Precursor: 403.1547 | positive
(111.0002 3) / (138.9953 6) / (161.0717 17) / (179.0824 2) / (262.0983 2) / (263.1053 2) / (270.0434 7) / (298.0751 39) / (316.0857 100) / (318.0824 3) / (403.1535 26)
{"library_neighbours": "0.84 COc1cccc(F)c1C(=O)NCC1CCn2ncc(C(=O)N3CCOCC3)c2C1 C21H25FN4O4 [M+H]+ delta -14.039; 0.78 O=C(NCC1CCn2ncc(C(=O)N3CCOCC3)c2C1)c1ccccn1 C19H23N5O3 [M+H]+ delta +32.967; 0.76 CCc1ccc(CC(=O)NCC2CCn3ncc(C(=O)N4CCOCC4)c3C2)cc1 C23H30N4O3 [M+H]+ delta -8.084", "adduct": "[M+H]+", "formula": "C20H23ClN4O3", "fragments": "316.0857 C16H15ClN3O2+, 298.0751 C16H13ClN3O+, 161.0717 C9H9N2O+", "smiles": "O1CCN(C(=O)c2cnn3c2CC(CNC(=O)c2cccc(Cl)c2)CC3)CC1", "instrument": "Bruker timsTOF Pro 2", "collision_energy": "20/40/60 eV combined", "ccs": "195.2"}
